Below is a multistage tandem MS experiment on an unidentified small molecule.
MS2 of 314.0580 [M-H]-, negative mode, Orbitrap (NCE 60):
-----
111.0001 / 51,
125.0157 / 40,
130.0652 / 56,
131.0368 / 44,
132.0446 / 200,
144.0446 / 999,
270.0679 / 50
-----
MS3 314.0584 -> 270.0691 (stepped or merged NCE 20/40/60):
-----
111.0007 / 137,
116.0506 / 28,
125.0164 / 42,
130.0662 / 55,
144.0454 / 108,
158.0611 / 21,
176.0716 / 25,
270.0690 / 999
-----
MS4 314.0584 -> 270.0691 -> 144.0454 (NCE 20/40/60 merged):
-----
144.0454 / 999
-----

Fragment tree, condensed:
C17H13ClNO3- -(CO2)-> C16H13ClNO- -(C7H7Cl)-> C9H6NO-
1. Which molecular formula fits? C17H14ClNO3
2. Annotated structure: O=C(O)CN1C(=O)C(Cc2ccc(Cl)cc2)c2ccccc21
